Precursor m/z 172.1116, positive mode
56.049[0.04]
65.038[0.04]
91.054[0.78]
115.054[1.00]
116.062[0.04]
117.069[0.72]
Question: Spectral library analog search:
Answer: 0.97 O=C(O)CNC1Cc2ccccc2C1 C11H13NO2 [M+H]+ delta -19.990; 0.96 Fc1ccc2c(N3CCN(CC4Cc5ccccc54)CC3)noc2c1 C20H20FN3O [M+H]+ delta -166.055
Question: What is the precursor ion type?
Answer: [M+H]+
Question: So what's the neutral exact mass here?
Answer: 171.1048
Question: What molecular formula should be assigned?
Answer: C12H13N
Question: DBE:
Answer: 7
Question: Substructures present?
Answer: secondary amine; benzene ring; alkyne
Question: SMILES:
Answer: C#CCNC1CCc2ccccc21
Question: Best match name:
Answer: rasagiline
Question: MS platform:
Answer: Orbitrap ID-X
Question: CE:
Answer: 60% (normalized)
